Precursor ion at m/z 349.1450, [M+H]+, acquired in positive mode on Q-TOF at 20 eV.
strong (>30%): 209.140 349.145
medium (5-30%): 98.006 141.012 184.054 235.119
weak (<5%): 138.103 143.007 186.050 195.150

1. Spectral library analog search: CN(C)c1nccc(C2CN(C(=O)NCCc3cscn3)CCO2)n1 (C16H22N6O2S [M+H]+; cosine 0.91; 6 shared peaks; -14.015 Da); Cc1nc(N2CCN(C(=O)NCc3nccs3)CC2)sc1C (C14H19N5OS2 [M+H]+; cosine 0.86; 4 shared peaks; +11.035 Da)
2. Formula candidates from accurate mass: C15H20N6O2S (+2.5 ppm), C13H22FN4O4P (+4.2 ppm), C8H23ClFN8O2P (+6.6 ppm), C9H20ClF3N8O (-6.7 ppm), C12H26FO8P (+8.0 ppm); 80 CHNOPSFCl formulas within 10 ppm
3. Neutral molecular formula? C15H20N6O2S
4. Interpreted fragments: 235.119 C11H15N4O2+, 209.140 C10H17N4O+, 184.054 C7H10N3OS+, 141.012 C5H5N2OS+, 98.006 C4H4NS+
5. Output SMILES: CN(C)c1nccc(C2CN(C(=O)NCc3cscn3)CCO2)n1
6. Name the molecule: 2-[2-(dimethylamino)pyrimidin-4-yl]-N-[(1,3-thiazol-4-yl)methyl]morpholine-4-carboxamide
